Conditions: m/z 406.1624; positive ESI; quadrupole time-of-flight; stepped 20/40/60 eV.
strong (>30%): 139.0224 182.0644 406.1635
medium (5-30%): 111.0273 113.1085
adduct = [M+H]+
formula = C20H27N3O2S2
groups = amide; tertiary amine; piperazine; thiophene
smiles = Cc1scc(C(=O)NCCN2CCN(C(=O)c3csc(C)c3C)CC2)c1C
